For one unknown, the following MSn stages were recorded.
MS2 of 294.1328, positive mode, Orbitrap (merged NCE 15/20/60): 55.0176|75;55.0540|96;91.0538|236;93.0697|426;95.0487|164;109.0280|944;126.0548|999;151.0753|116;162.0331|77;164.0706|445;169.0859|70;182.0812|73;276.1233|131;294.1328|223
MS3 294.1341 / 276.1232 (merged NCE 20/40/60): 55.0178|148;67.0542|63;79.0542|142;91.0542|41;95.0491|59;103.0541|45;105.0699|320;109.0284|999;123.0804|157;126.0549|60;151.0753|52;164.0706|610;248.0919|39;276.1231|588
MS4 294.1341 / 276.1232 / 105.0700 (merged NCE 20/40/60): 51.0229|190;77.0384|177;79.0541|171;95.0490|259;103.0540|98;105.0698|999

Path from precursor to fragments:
C15H20NO5+, minus H2O gives C15H18NO4+, minus C7H9NO4 gives C8H9+
How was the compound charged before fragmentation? [M+H]+. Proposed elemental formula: C15H19NO5. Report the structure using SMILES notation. Cc1coc(C(=O)NC2CCOC3(C2)CC(C(=O)O)C3)c1.
